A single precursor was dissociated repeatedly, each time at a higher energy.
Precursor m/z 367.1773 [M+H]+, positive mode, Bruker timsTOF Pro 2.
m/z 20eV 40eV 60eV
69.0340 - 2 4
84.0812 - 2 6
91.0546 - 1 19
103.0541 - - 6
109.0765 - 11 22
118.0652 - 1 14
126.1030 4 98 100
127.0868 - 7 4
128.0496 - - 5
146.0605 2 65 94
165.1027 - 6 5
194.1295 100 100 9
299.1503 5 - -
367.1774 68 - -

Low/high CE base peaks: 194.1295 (C10H16N3O+) / 126.1030 (C6H12N3+).
Formula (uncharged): C20H22N4O3
Suggested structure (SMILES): O=C1Cc2ccc(CC(=O)N3CCCC(c4noc(C5CC5)n4)C3)cc2N1
